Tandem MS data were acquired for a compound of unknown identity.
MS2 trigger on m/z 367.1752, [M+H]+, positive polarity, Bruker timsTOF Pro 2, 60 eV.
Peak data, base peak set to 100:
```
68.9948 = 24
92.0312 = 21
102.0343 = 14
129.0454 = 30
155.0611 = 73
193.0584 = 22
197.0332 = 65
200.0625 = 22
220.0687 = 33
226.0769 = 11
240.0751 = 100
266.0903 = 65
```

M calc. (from [M+H]+): 367.1752 - 1.0073 = 366.1679 Da
Mass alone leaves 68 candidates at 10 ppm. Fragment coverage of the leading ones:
C14H23N8O2P -0.6 ppm, 77%
C15H23ClN8O -1.1 ppm, 72%
C18H21F3N4O +3.2 ppm, 98%
C16H18N10O +3.9 ppm, 88%
C8H19F5N10O +4.3 ppm, 75%
m/z 68.9948 fits C18H21F3N4O (as CF3+) and rules out C16H18N10O.
Top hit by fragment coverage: C18H21F3N4O [+3.2 ppm, RDBE 9]
The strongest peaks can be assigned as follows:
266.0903 C13H11F3N3+, loss of C5H11NO
240.0751 C11H9F3N3+, loss of C7H13NO
226.0769 C13H9FN3+, loss of C5H13F2NO
197.0332 C9H4F3N2+, loss of C9H18N2O
68.9948 CF3+, loss of C17H22N4O
Substructure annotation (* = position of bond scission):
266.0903 *CCN(CC*)c1nc(C(F)(F)F)nc2ccccc12
197.0332 *c1nc(C(F)(F)F)nc2ccccc12
68.9948 *C(F)(F)F
The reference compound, FC(F)(F)c1nc(N2CCN(CC3CCCO3)CC2)c2ccccc2n1, has the formula C18H21F3N4O.
